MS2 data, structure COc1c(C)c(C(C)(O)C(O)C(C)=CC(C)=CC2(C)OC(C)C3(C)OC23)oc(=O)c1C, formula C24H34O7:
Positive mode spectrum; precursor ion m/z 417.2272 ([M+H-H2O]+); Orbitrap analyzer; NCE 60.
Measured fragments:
large | 43.0177 97.0646 109.0646 140.0468 155.0703
medium | 55.0540 67.0540 81.0696 91.0540 93.0697 95.0490 105.0697 110.0724 111.0804 119.0854 123.0804 133.1012 137.0961 159.1169 197.0813
